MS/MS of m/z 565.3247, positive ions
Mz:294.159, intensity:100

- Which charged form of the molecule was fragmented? [2M+Na]+
- Determine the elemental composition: C16H21N3O
- Identify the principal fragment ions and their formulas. 294.159 C16H21N3NaO+
- Instrument: Bruker timsTOF Pro 2
- Collision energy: 40 eV
- Collision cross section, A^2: 247.3
